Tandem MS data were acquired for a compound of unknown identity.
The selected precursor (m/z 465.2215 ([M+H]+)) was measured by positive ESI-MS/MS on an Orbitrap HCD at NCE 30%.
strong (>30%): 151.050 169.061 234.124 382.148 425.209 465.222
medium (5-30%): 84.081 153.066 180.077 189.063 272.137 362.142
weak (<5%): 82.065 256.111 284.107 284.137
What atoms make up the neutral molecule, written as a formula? C22H27F3N6O2. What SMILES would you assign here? FC(F)(F)c1ccc(N2CCN(C3CCN(C(=O)c4cc5n(n4)CCCO5)CC3)CC2)nc1.
